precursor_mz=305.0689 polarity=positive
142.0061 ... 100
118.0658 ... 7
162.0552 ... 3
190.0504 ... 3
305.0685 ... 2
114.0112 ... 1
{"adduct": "[M+H]+", "neutral_mass": "304.0615", "formula": "C15H13ClN2O3", "smiles": "Cn1cc(Cl)cc1C(=O)N1CC(C(=O)O)c2ccccc21", "instrument": "Bruker timsTOF Pro 2", "collision_energy": "20 eV", "ccs": "235.9"}
